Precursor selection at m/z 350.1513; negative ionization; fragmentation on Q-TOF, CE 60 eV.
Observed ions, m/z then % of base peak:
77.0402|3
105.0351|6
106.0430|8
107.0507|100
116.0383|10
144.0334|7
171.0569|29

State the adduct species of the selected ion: [M-H]-
What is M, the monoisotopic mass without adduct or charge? 351.1583
Fragment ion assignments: 171.0569 C10H7N2O-; 116.0383 C7H4N2-; 107.0507 C7H7O-
Looking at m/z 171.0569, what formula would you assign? C10H7N2O-
Determine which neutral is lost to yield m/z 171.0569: C10H13NO2
MolecularFormula: C20H21N3O3
Degree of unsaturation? 12
Which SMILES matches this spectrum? Cc1ccc(OCCNC(=O)CCc2nc3ccccc3c(=O)[nH]2)cc1
